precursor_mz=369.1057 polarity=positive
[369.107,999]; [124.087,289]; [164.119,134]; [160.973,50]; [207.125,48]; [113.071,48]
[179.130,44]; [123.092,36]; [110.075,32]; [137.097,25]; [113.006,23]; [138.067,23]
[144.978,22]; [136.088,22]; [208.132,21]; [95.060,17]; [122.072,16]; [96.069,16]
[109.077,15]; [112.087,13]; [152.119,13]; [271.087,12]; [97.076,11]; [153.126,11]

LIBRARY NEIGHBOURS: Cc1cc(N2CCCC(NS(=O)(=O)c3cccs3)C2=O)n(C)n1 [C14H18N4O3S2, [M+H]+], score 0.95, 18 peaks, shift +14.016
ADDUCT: [M+H]+
CANDIDATE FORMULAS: C13H20ClF2N4O2P (+1.0 ppm), C15H20N4O3S2 (+2.0 ppm), C13H25N2O4PS2 (-2.5 ppm); 140 CHNOPSFCl formulas within 10 ppm
FORMULA: C15H20N4O3S2
PRECURSOR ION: C15H21N4O3S2+
FRAGMENTS: 207.125 C10H15N4O+, 179.130 C9H15N4+, 164.119 C9H14N3+, 160.973 C5H5O2S2+, 124.087 C6H10N3+, 123.092 C7H11N2+, 113.071 C5H9N2O+
RDBE: 8
SMILES: Cc1cc(N2CCCC(NS(=O)(=O)c3ccc(C)s3)C2=O)n(C)n1
INSTRUMENT: Bruker timsTOF Pro 2
COLLISION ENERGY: stepped 20/40/60 eV
CCS: 184.1
